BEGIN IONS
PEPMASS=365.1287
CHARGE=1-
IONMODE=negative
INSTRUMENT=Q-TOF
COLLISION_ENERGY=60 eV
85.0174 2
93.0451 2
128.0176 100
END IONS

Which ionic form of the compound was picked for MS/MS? [M+HCOO]-
What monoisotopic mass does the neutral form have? 320.1307
Predicted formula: C15H20N4O2S
Note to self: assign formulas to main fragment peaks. 128.0176 C5H6NOS-
Identified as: 3-(4,5-dimethyl-2-oxo-2,3-dihydro-1,3-thiazol-3-yl)-N-{2-[(pyridin-2-yl)amino]ethyl}propanamide
Proposed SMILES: Cc1sc(=O)n(CCC(=O)NCCNc2ccccn2)c1C
